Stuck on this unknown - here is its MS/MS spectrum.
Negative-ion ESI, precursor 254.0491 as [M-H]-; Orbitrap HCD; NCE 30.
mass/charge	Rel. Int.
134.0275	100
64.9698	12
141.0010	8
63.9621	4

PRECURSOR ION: C11H12NO4S-
FORMULA: C11H13NO4S
SMILES: C=CCN(C)S(=O)(=O)c1cccc(C(=O)O)c1
